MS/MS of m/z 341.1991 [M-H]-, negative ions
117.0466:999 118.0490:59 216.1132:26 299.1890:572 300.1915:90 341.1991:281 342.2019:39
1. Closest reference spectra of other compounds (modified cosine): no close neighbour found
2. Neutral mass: 342.2056
3. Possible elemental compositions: C14H29F3N4S (-0.4 ppm), C16H27FN4O3 (-1.0 ppm), C19H26N4O2 (+2.3 ppm), C19H34OS2 (+3.7 ppm), C14H26F4N4O (+6.1 ppm); 33 CHNOPSFCl formulas within 10 ppm
4. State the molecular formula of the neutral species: C19H26N4O2
5. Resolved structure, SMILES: CC(=O)N1CCCCC1CC(=O)NCCCn1cnc2ccccc21
6. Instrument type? Bruker timsTOF Pro 2
7. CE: stepped 20/40/60 eV
8. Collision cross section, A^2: 190.6
